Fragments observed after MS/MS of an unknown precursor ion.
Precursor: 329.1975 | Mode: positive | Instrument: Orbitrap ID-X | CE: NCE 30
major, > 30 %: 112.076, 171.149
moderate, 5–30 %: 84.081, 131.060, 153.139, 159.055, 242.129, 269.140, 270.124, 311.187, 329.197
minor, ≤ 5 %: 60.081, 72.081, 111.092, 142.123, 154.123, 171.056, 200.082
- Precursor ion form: [M+H]+
- Which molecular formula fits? C18H24N4O2
- Compound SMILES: CCCNC(=O)C1CCCN(C(=O)Cc2ccc3cn[nH]c3c2)C1
